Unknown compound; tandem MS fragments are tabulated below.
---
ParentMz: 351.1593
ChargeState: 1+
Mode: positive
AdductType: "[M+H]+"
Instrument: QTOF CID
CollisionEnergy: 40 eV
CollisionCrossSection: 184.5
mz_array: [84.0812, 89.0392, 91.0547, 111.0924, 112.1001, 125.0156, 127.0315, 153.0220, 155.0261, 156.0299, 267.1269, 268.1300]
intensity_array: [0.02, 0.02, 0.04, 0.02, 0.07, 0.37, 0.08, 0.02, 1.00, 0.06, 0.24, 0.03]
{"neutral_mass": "350.1510", "precursor_ion": "C17H24ClN4O2+", "fragments": "267.1269 C14H20ClN2O+, 155.0261 C8H8ClO+, 125.0156 C7H6Cl+", "diagnostic_ions": "125.0156 = chlorobenzyl; 91.0547 = benzyl/tropylium", "formula": "C17H23ClN4O2", "rdbe": "8", "smiles": "O(C)c1ccc(Cl)cc1CN1CCN(C(C)c2nc(C)no2)CC1"}
